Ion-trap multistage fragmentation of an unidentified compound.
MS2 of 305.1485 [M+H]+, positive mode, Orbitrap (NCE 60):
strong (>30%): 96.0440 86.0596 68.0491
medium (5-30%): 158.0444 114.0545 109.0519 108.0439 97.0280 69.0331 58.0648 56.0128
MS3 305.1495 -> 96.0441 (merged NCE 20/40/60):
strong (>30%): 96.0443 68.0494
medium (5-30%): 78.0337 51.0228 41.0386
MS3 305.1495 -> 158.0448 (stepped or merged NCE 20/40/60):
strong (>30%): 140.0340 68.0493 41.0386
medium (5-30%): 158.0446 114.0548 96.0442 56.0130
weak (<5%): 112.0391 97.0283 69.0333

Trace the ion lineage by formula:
C16H21N2O4+ -(C11H15NO3)-> C5H6NO+
formula	C16H20N2O4
smiles	CCCCOc1ccc(NC(=O)N2CC3CC2C(=O)O3)cc1
